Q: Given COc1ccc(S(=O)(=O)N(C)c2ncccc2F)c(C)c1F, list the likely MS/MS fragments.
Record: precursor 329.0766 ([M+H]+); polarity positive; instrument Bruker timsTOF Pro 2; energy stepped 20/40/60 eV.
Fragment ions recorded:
77.039 7 C6H5+
83.030 9
91.055 9
96.025 19
96.037 19 C6H5F+
97.033 26
98.041 70
105.034 5
105.046 4
109.046 30
124.033 13
125.052 69
126.059 45
139.056 75
155.051 28
167.063 7
189.013 8
203.018 100 C8H8FO3S+
205.015 5
329.077 80 C14H15F2N2O3S+
Collision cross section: 165.6
